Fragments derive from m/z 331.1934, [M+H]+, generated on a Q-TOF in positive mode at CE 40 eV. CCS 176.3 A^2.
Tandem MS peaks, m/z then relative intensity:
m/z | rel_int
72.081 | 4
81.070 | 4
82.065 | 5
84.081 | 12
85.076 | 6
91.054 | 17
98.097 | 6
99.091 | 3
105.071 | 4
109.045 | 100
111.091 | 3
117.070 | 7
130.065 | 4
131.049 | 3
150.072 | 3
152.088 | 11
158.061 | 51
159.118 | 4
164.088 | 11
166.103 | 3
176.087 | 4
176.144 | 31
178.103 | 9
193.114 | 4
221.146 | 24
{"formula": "C18H23FN4O", "smiles": "Fc1ccc(CN2CCCN(Cc3nc(C4CC4)no3)CC2)cc1"}
